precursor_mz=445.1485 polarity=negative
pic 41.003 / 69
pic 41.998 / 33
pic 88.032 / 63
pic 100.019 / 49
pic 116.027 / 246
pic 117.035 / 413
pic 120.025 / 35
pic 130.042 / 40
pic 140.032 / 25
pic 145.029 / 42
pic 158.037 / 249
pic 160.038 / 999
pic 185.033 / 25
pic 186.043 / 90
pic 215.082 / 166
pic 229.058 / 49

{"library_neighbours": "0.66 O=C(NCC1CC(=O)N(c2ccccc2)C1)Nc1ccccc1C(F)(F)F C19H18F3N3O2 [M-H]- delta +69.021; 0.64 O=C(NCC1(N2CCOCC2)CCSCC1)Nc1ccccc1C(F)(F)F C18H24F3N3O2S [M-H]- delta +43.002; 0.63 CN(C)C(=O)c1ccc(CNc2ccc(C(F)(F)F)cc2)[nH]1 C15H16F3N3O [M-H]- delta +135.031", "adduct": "[M-H]-", "neutral_mass": "446.1566", "formula": "C22H21F3N4O3", "fragments": "215.082 C12H11N2O2-; 186.043 C10H6N2O2-; 160.038 C7H5F3N-", "diagnostic_ions": "41.998 = cyanate", "smiles": "c1cc(C(F)(F)F)ccc1NC(=O)NCCn1nc(-c2ccc(OCC)cc2)ccc1=O", "instrument": "Orbitrap ID-X, MSn scans merged into one pseudo-MS2", "collision_energy": "NCE 20/30/40/60 merged"}
